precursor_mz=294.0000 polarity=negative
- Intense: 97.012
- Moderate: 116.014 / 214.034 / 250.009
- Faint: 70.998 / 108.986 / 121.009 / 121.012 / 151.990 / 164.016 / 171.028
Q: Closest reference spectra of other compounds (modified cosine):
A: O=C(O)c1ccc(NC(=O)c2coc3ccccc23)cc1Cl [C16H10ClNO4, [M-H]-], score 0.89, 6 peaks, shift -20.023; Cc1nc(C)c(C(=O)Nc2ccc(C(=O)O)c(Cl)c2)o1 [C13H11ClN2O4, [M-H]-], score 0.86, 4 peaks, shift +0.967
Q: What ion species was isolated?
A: [M-H]-
Q: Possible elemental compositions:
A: C13H10ClNO3S (+1.0 ppm), C6H9F3NO7P (+1.4 ppm), C7H13F3NO2PS2 (-1.6 ppm), C6H12F2NO6PS (-6.2 ppm), C6H15ClNO6PS (+9.0 ppm); 61 CHNOPSFCl formulas within 10 ppm
Q: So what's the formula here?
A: C13H10ClNO3S
Q: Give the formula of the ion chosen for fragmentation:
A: C13H9ClNO3S-
Q: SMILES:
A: Cc1cscc1C(=O)Nc1ccc(C(=O)O)c(Cl)c1
Q: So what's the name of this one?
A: 2-chloro-4-(4-methylthiophene-3-amido)benzoic acid
Q: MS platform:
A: Bruker timsTOF Pro 2
Q: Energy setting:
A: 40 eV
Q: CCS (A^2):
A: 163.3
